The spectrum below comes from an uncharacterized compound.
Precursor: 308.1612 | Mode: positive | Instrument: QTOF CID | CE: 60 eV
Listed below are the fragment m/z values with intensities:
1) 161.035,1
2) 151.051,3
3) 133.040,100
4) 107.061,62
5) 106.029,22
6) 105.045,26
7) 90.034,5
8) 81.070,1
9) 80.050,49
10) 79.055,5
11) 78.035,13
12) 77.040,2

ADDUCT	[M+H]+
NEUTRAL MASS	307.1532
FORMULA	C15H21N3O4
RDBE	7
GROUPS	ester, alcohol, methoxy, urea, pyridine
SMILES	COC(=O)Cc1cccc(NC(=O)NCCC2(O)CCC2)n1
